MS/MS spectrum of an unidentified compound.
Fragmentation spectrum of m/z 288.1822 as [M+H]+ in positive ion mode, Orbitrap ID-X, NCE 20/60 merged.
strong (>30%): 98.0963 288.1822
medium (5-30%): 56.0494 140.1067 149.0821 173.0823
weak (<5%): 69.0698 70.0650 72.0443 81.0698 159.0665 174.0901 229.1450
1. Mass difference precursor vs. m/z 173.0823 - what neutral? C6H13NO
2. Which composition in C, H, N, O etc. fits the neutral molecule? C15H21N5O
3. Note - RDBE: 8
4. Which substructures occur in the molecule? amide, aniline nitrogen, piperidine, pyrimidine
5. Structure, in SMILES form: CC(=O)N1CCC(C)C(N(C)c2ncnc3[nH]ccc23)C1
